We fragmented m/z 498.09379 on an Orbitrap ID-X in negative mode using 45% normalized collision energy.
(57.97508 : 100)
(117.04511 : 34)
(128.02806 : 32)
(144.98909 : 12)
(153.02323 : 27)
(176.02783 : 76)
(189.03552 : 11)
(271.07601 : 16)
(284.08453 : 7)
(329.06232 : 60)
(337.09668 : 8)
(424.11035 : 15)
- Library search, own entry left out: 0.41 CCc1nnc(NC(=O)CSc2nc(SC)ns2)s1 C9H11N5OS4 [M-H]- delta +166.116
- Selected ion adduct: [M-H]-
- Which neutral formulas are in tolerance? C18H27ClFN3O6S2 (-0.6 ppm), C22H22ClN7OS2 (-1.0 ppm), C27H21N3O3S2 (-2.7 ppm), C24H16F3N3O6 (+3.9 ppm), C23H27Cl2NO5S (+4.7 ppm); 224 CHNOPSFCl formulas within 5 ppm
- What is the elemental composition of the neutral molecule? C22H22ClN7OS2
- Write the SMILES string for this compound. CCc1nnc(NC(=O)CSc2nnc(CNc3ccc(C)c(Cl)c3)n2-c2ccccc2)s1
